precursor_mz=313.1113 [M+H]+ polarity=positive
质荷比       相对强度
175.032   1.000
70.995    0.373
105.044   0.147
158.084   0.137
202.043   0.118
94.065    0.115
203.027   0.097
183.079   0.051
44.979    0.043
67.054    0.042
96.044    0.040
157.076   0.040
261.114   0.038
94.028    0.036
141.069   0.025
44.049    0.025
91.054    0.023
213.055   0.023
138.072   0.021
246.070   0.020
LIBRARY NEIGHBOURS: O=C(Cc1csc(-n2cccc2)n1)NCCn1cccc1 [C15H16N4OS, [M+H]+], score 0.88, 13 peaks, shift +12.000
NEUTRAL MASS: 312.1045
FORMULA: C16H16N4OS
GROUPS: amide; pyridine; thiazole
SMILES: O=C(Cc1csc(-c2ccccn2)n1)NCCn1cccc1
INSTRUMENT: Orbitrap ID-X
COLLISION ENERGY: NCE 60%
